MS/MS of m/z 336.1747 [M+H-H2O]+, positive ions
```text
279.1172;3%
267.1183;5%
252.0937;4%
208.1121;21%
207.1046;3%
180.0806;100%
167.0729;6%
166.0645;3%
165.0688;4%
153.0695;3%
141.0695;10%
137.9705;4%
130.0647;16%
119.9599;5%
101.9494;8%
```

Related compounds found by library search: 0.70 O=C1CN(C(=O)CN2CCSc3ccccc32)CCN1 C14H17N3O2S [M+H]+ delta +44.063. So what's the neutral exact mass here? 353.1780. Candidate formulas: C10H27N9OS2 (0.0 ppm), C25H23NO (+0.1 ppm), C14H25F6NO2 (-2.7 ppm), C22H24FNO2 (-3.2 ppm), C10H21F6N7 (+4.9 ppm); 23 CHNOPSFCl formulas within 5 ppm. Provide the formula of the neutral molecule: C25H23NO. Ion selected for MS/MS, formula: C25H22N+. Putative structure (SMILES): OC(c1ccc2ccccc2c1)(c1ccc2ccccc2c1)C1CCCN1. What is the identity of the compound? (R)-DI-2-NAPHTHYLPROLINOL. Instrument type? Orbitrap ID-X. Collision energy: 60% (normalized).
